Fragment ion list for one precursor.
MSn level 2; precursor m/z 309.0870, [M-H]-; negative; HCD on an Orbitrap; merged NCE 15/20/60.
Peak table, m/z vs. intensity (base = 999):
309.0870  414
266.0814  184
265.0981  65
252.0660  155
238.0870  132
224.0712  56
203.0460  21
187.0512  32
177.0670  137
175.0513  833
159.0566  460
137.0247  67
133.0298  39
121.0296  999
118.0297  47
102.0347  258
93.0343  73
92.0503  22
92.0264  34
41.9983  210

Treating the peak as [M-H]- leaves a neutral of 309.0870 + 1.0073 = 310.0943 Da.
Q: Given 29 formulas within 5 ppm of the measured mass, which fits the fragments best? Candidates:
C11H15N6O3P -0.2 ppm, 100%
C12H15ClN6O2 -0.7 ppm, 100%
C17H14N2O4 -3.5 ppm, 100%
Parsimony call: C17H14N2O4 (-3.5 ppm, RDBE 12) beats C11H15N6O3P, which covers the fragments equally but needs more heteroatom kinds.
Here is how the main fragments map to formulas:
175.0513 C9H7N2O2-, loss of C8H6O2
159.0566 C9H7N2O-, loss of C8H6O3
121.0296 C7H5O2-, loss of C10H8N2O2
102.0347 C7H4N-, loss of C10H9NO4
41.9983 CNO-, loss of C16H13NO3; cyanate
Assign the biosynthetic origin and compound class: Alkaloids > Anthranilic acid alkaloids > Benzodiazepine alkaloids
Literature-reported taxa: Penicillium sclerotiorum, Penicillium hirsutum, Penicillium fructigenum and others
Result: (-)-Cyclopenol | C17H14N2O4 | CN1C(=O)c2ccccc2NC(=O)C12OC2c1cccc(O)c1
